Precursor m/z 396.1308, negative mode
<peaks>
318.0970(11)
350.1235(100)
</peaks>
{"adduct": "[M+HCOO]-", "candidate_formulas": "C18H17N5O3 (-1.5 ppm), C17H21NO7 (+2.3 ppm), C11H22FN7OS2 (+4.2 ppm), C8H18ClF4N9 (+4.6 ppm); 33 CHNOPSFCl formulas within 5 ppm", "formula": "C18H17N5O3", "smiles": "n1cn(-c2cccc(C(=O)NC(Cc3ccccc3)C(=O)OC)c2)nn1", "instrument": "Orbitrap ID-X", "collision_energy": "NCE 15%"}
